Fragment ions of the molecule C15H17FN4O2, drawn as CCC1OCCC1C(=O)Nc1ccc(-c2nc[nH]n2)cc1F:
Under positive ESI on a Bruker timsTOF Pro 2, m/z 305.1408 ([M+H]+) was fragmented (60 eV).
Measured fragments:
High [> 30 %]: 205.0524 [C9H6FN4O+], 179.0728 [C8H8FN4+], 178.0416, 163.0307, 152.0624, 150.0439, 137.0519, 132.0562, 125.0516, 110.0404 [C6H5FN+], 108.0249 [C6H3FN+]
Mid [5–30 %]: 177.0580 [C8H6FN4+], 136.0435, 124.0560 [C7H7FN+], 123.0353, 90.0341 [C6H4N+]
